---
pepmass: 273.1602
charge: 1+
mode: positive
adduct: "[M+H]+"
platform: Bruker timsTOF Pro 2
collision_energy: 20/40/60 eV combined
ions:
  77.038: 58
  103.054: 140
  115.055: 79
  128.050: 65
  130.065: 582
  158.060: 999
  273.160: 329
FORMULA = C16H20N2O2
NAME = 3-({[1-(oxolan-2-yl)ethyl]amino}methyl)quinolin-2-ol
SMILES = CC(NCc1cc2ccccc2nc1O)C1CCCO1
